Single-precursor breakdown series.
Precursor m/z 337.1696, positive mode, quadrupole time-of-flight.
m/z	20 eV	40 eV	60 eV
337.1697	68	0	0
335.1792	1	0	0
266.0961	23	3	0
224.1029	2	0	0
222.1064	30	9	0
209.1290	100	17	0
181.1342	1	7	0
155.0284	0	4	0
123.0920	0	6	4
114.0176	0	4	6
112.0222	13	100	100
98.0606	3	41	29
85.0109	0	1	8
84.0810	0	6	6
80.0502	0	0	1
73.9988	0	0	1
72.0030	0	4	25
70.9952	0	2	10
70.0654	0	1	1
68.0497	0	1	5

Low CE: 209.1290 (C11H17N2O2+) most intense. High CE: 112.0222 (C5H6NS+) most intense.
{"adduct": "[M+H]+", "fragments": "266.0961 C12H16N3O2S+; 222.1064 C11H16N3S+; 209.1290 C11H17N2O2+; 112.0222 C5H6NS+; 98.0606 C5H8NO+", "formula": "C16H24N4O2S", "smiles": "Cc1csc(CNC(=O)C2CCCN(C(=O)N3CCCC3)C2)n1"}
